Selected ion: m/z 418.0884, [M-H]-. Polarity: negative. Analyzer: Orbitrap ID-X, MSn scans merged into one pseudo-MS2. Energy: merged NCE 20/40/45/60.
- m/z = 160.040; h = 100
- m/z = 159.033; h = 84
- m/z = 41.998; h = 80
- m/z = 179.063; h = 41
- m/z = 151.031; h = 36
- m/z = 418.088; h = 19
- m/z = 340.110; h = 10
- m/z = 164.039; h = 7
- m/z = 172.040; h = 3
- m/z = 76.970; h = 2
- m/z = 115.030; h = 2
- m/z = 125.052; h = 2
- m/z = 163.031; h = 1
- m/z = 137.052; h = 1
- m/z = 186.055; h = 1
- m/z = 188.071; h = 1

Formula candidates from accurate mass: C14H17Cl2F2N9 (+1.1 ppm), C19H18FN3O5S (+1.3 ppm), C12H15F6N7OS (-1.5 ppm); 107 CHNOPSFCl formulas within 5 ppm
So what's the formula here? C19H18FN3O5S
Annotate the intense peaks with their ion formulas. 340.110 C18H15FN3O3-; 179.063 C9H8FN2O-; 160.040 C9H6NO2-; 151.031 C7H4FN2O-; 41.998 CNO-
Diagnostic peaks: 41.998 = cyanate
List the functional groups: amide, imide, aniline nitrogen, sulfonamide, benzene ring, aryl fluoride
2D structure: Cc1ccc2c(c1)C(=O)N(C(C)C(=O)Nc1ccc(F)c(NS(C)(=O)=O)c1)C2=O
